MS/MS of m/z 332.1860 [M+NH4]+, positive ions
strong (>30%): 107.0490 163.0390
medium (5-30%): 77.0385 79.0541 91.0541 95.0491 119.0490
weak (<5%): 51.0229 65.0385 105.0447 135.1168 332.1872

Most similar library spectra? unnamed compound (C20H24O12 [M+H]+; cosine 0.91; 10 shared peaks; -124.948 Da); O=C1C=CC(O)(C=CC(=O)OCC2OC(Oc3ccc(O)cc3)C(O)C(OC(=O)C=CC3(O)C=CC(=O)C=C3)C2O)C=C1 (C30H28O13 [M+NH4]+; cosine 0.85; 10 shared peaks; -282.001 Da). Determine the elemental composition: C19H22O4. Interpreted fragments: 163.0390 C9H7O3+, 135.1168 C10H15+, 119.0490 C8H7O+, 95.0491 C6H7O+, 79.0541 C6H7+, 77.0385 C6H5+, 65.0385 C5H5+, 51.0229 C4H3+. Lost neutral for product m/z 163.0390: C10H19NO. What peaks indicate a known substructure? 77.0385 = phenyl. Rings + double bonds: 9. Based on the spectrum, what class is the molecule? Prenol lipids / Terpene lactones. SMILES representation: c1cc2ccc(OCC=C(C)CC(O)C=C(C)C)cc2oc1=O. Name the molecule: Anisocoumarin h. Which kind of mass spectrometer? Orbitrap ID-X, MSn scans merged into one pseudo-MS2. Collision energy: stepped or merged NCE 20/30/40/60.
